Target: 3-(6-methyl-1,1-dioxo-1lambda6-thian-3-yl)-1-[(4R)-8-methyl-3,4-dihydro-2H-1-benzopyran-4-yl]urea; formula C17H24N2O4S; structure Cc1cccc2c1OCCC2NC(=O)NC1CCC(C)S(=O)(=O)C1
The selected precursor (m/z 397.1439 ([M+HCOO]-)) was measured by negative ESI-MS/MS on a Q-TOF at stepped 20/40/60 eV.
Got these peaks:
dominant | 351.139 [C17H23N2O4S-] / 162.093 [C10H12NO-] / 107.051 [C7H7O-]
intermediate | 397.144 / 205.099 [C11H13N2O2-]
minor | 162.059 [C6H12NO2S-] / 145.033 [C6H9O2S-]
CCS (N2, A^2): 198.9
